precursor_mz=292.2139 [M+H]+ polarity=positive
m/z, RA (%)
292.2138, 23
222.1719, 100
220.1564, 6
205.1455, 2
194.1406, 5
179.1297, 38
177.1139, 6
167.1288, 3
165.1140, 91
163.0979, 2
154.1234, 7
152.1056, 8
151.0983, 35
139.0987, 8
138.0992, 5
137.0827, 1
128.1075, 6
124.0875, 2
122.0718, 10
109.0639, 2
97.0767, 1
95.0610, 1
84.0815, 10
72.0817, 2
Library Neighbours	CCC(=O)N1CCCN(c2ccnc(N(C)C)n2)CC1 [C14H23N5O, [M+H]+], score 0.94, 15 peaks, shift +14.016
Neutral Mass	291.2059
Formula	C15H25N5O
Fragments	222.1719 C11H20N5+; 179.1297 C9H15N4+; 165.1140 C8H13N4+; 152.1056 C9H14NO+; 151.0983 C7H11N4+; 139.0987 C6H11N4+; 122.0718 C6H8N3+; 84.0815 C5H10N+
Smiles	CC(C)C(=O)N1CCCN(c2ccnc(N(C)C)n2)CC1
Instrument	Bruker timsTOF Pro 2
Collision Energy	40 eV
Ccs	166.4
